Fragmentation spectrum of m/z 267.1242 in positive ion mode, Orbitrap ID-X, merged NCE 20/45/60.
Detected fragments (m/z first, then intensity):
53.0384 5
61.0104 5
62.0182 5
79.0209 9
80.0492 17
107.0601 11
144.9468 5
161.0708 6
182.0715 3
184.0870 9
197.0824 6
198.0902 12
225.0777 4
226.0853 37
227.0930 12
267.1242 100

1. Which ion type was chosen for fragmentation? [M+H]+
2. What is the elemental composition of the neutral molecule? C15H14N4O
3. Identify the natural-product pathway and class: Alkaloids; Nicotinic acid alkaloids
4. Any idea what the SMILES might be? Cc1ccnc2c1NC(=O)c1cccnc1N2C1CC1
5. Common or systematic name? 2-cyclopropyl-7-methyl-2,4,9,15-tetrazatricyclo[9.4.0.03,8]pentadeca-1(15),3(8),4,6,9,11,13-heptaen-10-ol
6. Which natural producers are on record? Stachybotrys chartarum, Corynandra viscosa
